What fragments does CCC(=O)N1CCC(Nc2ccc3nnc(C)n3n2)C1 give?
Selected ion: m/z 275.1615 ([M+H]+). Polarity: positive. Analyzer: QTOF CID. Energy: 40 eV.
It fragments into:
70.0660 (161, C4H8N+), 121.0640 (33), 126.0918 (429, C7H12NO+), 133.0762 (30), 135.0669 (138, C6H7N4+), 150.0779 (999, C6H8N5+), 174.0780 (25, C8H8N5+), 176.0934 (33, C8H10N5+), 188.0935 (23, C9H10N5+), 190.1096 (35, C9H12N5+), 191.1056 (34, C8H11N6+), 202.1092 (69, C10H12N5+), 219.1355 (71, C10H15N6+), 229.1206 (20, C11H13N6+), 275.1623 (135, C13H19N6O+)
CCS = 168.2
